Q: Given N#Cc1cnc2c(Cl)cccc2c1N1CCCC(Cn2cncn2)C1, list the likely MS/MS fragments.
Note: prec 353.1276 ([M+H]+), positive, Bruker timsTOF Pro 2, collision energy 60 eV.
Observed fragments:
154.0528 (34), 180.0563 (84), 181.0635 (100), 194.0715 (51), 195.0781 (47), 204.0317 (54), 215.0310 (43), 216.0339 (55)
